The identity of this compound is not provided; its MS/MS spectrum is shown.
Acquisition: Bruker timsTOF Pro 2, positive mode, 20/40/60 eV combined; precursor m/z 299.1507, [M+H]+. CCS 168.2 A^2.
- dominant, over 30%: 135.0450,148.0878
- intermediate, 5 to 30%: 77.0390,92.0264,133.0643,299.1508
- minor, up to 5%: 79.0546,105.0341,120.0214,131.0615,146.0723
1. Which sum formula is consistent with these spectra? C16H18N4O2
2. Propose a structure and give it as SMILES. COc1ccccc1C(=O)N1CCCC1c1ccc(N)nn1
